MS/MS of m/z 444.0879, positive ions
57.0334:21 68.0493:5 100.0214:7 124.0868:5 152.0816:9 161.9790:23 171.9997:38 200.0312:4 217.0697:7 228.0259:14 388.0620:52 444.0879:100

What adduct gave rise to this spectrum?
[M+H]+
Give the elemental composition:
C16H16F3N7OS2
Give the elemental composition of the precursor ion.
C16H17F3N7OS2+
From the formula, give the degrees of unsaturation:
11
Molecular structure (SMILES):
S(c1nnc(N(C(=O)CC)C2CC2)s1)c1nn2c(C(F)(F)F)nnc2c(C)c1C
Which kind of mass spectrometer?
Orbitrap ID-X
Energy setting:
NCE 15%
